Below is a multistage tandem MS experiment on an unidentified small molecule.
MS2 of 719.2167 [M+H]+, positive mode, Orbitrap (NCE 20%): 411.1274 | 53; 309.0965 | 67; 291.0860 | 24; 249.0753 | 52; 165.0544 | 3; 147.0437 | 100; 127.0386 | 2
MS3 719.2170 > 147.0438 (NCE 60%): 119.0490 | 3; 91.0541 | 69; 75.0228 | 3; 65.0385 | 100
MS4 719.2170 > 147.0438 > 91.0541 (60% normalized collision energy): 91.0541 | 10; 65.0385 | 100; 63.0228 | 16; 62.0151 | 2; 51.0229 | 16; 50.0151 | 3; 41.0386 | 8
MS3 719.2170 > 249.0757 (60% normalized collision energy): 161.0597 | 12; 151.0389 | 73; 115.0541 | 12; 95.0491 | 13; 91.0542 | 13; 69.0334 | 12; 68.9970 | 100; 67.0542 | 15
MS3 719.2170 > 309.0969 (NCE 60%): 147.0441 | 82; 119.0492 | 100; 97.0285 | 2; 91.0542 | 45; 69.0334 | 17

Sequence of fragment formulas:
C34H39O17+ -(C25H32O15)-> C9H7O2+ -(C2O2)-> C7H7+
C34H39O17+ -(C21H26O12)-> C13H13O5+
C34H39O17+ -(C19H22O10)-> C15H17O7+
- What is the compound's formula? C34H38O17
- Chemical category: Organic oxygen compounds / Organooxygen compounds
- Compound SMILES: COc1cc(-c2c(C)cc(OC3OC(CO)C(O)C(O)C3O)cc2OC2OC(CO)C(O)C(O)C2OC(=O)C=Cc2ccc(O)cc2)oc(=O)c1
- Name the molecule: Aloenin B
